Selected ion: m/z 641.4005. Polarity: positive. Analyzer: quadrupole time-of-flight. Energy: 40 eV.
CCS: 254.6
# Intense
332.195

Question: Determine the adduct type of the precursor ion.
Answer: [2M+Na]+
Question: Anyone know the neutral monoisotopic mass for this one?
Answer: 309.2052
Question: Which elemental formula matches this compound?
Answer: C16H27N3O3
